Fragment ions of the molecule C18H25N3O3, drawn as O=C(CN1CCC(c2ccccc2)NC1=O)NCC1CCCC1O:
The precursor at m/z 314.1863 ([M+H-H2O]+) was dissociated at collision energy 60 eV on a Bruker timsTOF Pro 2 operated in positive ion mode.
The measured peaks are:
106.066 100 C7H8N+
196.074 92
165.071 50
130.066 38 C9H8N+
167.074 37
152.062 37
117.071 33 C9H9+
91.056 29 C7H7+
221.081 28
120.081 28 C8H10N+
146.060 27 C9H8NO+
196.098 25
191.075 25
90.046 23 C7H6+
91.042 23 C6H5N+
190.074 23 C10H10N2O2+
128.063 22 C10H8+
206.097 21
167.088 20
79.055 19 C6H7+
Collision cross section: 174.6
